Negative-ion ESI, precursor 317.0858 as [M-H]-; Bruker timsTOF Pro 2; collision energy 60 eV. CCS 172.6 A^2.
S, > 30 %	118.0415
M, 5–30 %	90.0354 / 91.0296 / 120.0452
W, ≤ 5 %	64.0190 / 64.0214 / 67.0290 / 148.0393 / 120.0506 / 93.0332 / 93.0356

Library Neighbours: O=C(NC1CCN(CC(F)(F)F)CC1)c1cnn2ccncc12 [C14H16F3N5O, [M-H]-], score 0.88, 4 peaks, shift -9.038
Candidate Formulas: C15H12F2N4O2 (+0.8 ppm), C16H16FN2O2P (-0.8 ppm), C9H22N2O6S2 (+3.6 ppm), C11H20F2O6S (-5.6 ppm), C9H23ClN4O2S2 (-6.3 ppm); 69 CHNOPSFCl formulas within 10 ppm
Formula: C15H12F2N4O2
Precursor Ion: C15H11F2N4O2-
Fragments: 120.0452 C7H6NO-, 118.0415 C6H4N3-, 90.0354 C6H4N-
Smiles: O=C(NCc1cccc(OC(F)F)c1)c1cnn2ncccc12
